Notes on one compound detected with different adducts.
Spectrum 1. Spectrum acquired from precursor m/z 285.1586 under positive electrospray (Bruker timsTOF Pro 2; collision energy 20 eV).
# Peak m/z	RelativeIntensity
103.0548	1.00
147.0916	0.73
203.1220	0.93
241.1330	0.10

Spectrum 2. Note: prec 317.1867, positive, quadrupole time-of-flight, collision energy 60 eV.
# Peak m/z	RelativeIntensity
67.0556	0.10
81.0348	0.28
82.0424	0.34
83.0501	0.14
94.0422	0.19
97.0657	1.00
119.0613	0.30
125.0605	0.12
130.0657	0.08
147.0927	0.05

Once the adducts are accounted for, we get 316.1775 from 285.1586 as [M+H-CH3OH]+; 316.1794 from 317.1867 as [M+H]+.
1. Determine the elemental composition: C18H24N2O3
2. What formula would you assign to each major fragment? from the [M+H]+ precursor, 119.0613 C7H7N2+, 97.0657 C6H9O+, 94.0422 C6H6O+, 82.0424 C5H6O+, 81.0348 C5H5O+
3. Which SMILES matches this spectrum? COCc1ccc(CNc2ccccc2N2CCC(O)CC2)o1
